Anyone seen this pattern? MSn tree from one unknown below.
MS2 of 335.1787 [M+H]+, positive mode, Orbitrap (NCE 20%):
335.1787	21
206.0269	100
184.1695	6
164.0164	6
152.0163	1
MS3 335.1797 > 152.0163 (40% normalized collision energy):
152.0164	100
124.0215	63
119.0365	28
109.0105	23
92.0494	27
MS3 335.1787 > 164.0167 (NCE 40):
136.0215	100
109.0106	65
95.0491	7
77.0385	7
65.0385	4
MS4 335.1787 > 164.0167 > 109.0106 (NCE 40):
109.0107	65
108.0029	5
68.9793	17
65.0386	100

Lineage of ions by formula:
C18H27N2O2S+ -(C11H21NO)-> C7H6NOS+
C18H27N2O2S+ -(C10H21NO)-> C8H6NOS+ -(C2HNO)-> C6H5S+
Suggest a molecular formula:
C18H26N2O2S
Which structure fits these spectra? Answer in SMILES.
C(C)CCN(CCCC)C(=O)CCn1c(=O)sc2ccccc21
